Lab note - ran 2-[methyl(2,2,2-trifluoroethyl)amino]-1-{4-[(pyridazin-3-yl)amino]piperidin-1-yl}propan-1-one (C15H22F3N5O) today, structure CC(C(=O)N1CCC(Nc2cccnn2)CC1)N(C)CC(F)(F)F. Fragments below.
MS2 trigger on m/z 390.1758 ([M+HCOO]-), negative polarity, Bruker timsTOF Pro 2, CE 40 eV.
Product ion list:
324.164:100 177.114:70 260.149:21 148.088:14 344.161:6 344.167:6 120.054:4 325.156:4 304.155:4 113.017:4 305.166:4 94.043:4 143.066:4 263.132:3 226.127:3 202.089:3 284.153:3 284.142:2 344.155:2
